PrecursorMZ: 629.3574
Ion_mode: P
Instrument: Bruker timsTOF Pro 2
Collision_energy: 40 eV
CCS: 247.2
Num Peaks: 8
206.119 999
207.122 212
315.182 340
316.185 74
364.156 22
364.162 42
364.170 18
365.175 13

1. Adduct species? [2M+H]+
2. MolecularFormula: C17H22N4O2
3. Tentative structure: CC(C)c1ccc(O)c(C(=O)NCCn2cnnc2C2CC2)c1
